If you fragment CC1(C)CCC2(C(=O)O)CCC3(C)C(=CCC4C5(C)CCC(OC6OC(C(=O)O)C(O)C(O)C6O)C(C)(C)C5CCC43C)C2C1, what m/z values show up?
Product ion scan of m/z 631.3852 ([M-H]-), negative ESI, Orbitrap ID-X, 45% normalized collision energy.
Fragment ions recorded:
large [30-100%]: 75.0084, 85.0292, 113.0241 | medium [5-30%]: 57.0342, 59.0135, 71.0135, 95.0136, 99.0084, 112.0163, 129.0190, 157.0139, 175.0244, 455.3523, 631.3836 | small [0-5%]: 72.9928, 83.0135, 87.0084, 115.0034, 117.0190, 555.3699
